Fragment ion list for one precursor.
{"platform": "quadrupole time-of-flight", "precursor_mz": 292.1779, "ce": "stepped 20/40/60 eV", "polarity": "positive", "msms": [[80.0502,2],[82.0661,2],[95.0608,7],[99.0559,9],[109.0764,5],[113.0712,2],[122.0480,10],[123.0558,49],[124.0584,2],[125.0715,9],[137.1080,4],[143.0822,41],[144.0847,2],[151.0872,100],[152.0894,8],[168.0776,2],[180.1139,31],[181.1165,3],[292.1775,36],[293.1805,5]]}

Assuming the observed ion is [M+H]+, M is 292.1779 - 1.0073 = 291.1706 Da.
Of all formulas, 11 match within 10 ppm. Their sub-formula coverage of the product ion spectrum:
C11H22FN5O3 -0.2 ppm, 33%
C14H21N5O2 +3.8 ppm, 93%
C9H22ClN9 +6.7 ppm, 79%
C9H19F2N9 -8.7 ppm, 78%
Taking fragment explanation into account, C14H21N5O2 ranks highest (+3.8 ppm; RDBE 7).
Product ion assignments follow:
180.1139 C9H14N3O+, loss of C5H8N2O
151.0872 C8H11N2O+, loss of C6H11N3O
125.0715 C6H9N2O+, loss of C8H13N3O
123.0558 C6H7N2O+, loss of C8H15N3O
109.0764 C6H9N2+, loss of C8H13N3O2
99.0559 C4H7N2O+, loss of C10H15N3O
95.0608 C5H7N2+, loss of C9H15N3O2
Confirmed: CCn1nc(C)c(C(=O)N2CC(N3CCNC3=O)C2)c1C (C14H21N5O2).
